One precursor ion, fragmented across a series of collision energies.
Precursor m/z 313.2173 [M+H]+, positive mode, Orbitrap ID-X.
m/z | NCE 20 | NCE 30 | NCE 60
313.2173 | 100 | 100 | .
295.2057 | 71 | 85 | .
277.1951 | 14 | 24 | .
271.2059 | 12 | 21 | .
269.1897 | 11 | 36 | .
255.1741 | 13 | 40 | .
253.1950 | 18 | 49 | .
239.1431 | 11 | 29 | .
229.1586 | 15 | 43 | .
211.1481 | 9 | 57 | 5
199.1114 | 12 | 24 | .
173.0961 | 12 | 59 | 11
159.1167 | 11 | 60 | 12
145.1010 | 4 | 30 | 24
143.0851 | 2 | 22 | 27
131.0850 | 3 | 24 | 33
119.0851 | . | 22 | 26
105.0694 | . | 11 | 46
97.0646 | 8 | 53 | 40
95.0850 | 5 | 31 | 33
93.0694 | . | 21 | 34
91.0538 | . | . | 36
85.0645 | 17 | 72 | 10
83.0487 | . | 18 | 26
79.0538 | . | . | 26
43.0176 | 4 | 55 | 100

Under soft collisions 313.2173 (C21H29O2+) leads; under hard collisions 43.0176 (C2H3O+) leads.
1. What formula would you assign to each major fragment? 295.2057 C21H27O+; 271.2059 C19H27O+; 269.1897 C19H25O+; 255.1741 C18H23O+; 253.1950 C19H25+; 239.1431 C17H19O+; 229.1586 C16H21O+; 211.1481 C16H19+
2. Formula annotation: C21H28O2
3. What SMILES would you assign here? CC(=O)C1CCC2C3C=CC4=CC(=O)CCC4(C)C3CCC12C
4. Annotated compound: Pregna-4,6-diene-3,20-dione
